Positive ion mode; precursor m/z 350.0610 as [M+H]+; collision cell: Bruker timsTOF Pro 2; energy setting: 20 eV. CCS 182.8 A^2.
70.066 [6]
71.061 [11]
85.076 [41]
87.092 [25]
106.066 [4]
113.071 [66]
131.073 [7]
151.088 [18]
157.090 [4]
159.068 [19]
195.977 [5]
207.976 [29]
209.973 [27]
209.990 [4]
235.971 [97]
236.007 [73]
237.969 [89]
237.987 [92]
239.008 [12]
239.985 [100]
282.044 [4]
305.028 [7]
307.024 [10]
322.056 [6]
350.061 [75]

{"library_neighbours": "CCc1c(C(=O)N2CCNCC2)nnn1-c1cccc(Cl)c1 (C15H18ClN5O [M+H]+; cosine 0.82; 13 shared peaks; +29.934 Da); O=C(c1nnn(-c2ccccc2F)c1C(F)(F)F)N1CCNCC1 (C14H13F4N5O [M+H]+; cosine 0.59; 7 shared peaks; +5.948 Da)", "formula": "C14H16BrN5O", "precursor_ion": "C14H17BrN5O+", "smiles": "Cc1c(C(=O)N2CCNCC2)nnn1-c1cccc(Br)c1"}
